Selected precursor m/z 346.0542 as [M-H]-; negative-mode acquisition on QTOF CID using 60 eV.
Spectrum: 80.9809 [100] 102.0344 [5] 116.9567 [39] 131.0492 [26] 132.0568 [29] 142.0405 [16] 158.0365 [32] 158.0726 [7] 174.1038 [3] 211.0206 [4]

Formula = C15H14ClN5OS
Name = 5-chloro-N-{2-[1-(propan-2-yl)-1H-1,2,3,4-tetrazol-5-yl]phenyl}thiophene-2-carboxamide
Smiles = CC(C)n1nnnc1-c1ccccc1NC(=O)c1ccc(Cl)s1
